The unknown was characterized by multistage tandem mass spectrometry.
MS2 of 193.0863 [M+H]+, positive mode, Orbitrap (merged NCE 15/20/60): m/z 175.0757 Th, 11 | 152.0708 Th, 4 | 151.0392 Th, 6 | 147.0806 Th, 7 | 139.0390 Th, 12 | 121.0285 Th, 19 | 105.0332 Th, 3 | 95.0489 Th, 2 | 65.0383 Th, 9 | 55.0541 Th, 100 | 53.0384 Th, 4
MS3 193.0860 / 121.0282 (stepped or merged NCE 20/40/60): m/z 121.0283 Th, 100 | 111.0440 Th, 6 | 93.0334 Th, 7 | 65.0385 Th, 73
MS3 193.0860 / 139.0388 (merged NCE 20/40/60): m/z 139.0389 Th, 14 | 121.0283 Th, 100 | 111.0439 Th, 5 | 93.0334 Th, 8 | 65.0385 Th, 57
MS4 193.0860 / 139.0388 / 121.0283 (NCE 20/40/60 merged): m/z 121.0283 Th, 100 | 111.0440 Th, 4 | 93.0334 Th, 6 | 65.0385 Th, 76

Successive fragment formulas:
C11H13O3+, minus C4H8O gives C7H5O2+
C11H13O3+, minus C4H6 gives C7H7O3+, minus H2O gives C7H5O2+
Question: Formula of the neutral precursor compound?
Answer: C11H12O3
Question: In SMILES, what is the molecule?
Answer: c1cccc(C(=O)O)c1OC1CCC1
Question: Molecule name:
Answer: 2-cyclobutoxybenzoic acid
